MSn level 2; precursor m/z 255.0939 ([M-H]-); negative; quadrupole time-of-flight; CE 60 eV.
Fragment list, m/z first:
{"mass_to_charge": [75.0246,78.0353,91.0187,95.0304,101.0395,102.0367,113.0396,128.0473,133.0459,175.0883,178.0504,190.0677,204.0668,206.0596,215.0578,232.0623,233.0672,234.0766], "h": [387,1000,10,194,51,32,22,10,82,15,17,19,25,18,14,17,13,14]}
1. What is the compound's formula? C15H13FN2O
2. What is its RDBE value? 10
3. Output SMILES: O=C(NC1CC1c1ccccc1F)c1ccncc1
